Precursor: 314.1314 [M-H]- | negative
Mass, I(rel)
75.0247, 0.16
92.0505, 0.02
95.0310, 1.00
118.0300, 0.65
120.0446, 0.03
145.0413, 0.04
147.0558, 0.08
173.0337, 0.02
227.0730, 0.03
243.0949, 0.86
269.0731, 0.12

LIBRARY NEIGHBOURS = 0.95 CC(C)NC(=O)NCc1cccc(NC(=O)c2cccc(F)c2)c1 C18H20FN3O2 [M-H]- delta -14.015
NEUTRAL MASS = 315.1383
FORMULA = C17H18FN3O2
FRAGMENTS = 269.0731 C15H10FN2O2-, 243.0949 C14H12FN2O-, 147.0558 C8H7N2O-, 118.0300 C7H4NO-, 95.0310 C6H4F-
SMILES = CCNC(=O)NCc1cccc(NC(=O)c2cccc(F)c2)c1
NAME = N-(3-{[(ethylcarbamoyl)amino]methyl}phenyl)-3-fluorobenzamide
INSTRUMENT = Bruker timsTOF Pro 2
COLLISION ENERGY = 40 eV
CCS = 176.8
